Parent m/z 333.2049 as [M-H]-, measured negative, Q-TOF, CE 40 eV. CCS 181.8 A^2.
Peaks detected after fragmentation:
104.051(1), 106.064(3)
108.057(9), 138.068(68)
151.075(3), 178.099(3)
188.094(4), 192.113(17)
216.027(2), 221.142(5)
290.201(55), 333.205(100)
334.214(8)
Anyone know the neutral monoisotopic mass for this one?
334.2117
Q: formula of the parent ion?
C16H25N6O2-
Which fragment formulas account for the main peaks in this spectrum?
290.201 C15H24N5O-; 221.142 C11H17N4O-; 192.113 C10H14N3O-; 138.068 C6H8N3O-; 108.057 C5H6N3-
Note: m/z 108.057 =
C5H6N3-
Detected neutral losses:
CHNO (isocyanic acid) to 290.201
Candidate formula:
C16H26N6O2
What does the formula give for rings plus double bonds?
7
Give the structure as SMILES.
COCc1n[nH]c(C2CN(CCN3CCNC3=O)CC2C2CC2)n1
